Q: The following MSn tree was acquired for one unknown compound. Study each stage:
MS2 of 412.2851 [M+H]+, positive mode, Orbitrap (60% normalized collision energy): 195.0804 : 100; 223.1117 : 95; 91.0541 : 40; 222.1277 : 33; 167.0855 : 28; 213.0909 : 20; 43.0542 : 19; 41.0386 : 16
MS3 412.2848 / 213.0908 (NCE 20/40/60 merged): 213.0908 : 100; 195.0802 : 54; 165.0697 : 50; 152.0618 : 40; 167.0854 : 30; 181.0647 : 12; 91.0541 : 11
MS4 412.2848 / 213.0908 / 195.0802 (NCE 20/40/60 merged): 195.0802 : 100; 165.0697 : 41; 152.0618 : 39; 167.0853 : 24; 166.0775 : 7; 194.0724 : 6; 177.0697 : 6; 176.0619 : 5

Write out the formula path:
C26H38NO3+, minus C12H25NO gives C14H13O2+, minus H2O gives C14H11O+
Question: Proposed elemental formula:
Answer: C26H37NO3
Question: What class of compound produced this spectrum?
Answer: Benzenoids > Benzene and substituted derivatives > Diphenylmethanes
Question: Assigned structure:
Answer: CC(C)C(=O)Oc1ccc(CO)cc1C(CCN(C(C)C)C(C)C)c1ccccc1
Question: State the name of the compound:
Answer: Fesoterodine
